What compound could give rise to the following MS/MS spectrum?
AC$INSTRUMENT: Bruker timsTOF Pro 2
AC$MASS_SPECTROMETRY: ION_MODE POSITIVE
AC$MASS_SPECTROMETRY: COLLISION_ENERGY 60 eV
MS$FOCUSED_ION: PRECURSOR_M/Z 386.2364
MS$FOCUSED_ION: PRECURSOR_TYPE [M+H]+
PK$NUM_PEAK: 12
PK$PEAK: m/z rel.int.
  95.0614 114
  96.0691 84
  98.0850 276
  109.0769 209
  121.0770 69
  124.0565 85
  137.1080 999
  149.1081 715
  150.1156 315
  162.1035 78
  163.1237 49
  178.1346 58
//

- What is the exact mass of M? 385.2278
- Looking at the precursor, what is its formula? C21H29FN5O+
- What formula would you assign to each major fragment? 124.0565 C7H7FN+, 98.0850 C5H10N2+
- Assignment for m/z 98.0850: C5H10N2+
- Which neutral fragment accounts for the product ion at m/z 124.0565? C14H22N4O
- Determine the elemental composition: C21H28FN5O
- Equivalents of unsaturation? 10
- What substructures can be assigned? amide; tertiary amine; benzene ring; piperazine; imidazole; aryl fluoride
- Structure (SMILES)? Cc1nc2n(c1CN1CCN(C(C(N)=O)c3ccc(F)cc3)CC1)CCCC2
- What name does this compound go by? 2-(4-fluorophenyl)-2-[4-({2-methyl-5H,6H,7H,8H-imidazo[1,2-a]pyridin-3-yl}methyl)piperazin-1-yl]acetamide
